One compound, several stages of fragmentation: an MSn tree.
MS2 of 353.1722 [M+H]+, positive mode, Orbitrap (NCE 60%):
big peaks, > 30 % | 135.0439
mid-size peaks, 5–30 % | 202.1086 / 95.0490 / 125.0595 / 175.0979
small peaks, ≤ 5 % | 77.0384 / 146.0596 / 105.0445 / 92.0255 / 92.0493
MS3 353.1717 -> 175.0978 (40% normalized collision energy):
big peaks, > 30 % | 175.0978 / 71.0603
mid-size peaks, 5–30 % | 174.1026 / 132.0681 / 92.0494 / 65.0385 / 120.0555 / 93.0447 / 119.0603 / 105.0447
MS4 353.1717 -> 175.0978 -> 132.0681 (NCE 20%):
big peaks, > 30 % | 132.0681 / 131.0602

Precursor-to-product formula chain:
C18H21N6O2+ -(C9H10N2O2)-> C9H11N4+ -(CH3N2)-> C8H8N2+
formula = C18H20N6O2
smiles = CCc1nc(C2CN(C(=O)c3ccc(OC)cc3)Cc3cn[nH]c32)n[nH]1
